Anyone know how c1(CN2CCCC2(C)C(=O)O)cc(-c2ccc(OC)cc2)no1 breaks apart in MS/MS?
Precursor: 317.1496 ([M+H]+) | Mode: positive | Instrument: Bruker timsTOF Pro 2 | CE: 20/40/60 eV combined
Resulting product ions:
**BIG PEAKS** 84.0813 114.0920 142.0872 271.1448 317.1499
**MID-SIZE PEAKS** 77.0390 96.0815 124.0765 134.0611 160.0768 188.0716
**SMALL PEAKS** 243.1498
Collision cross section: 181.5
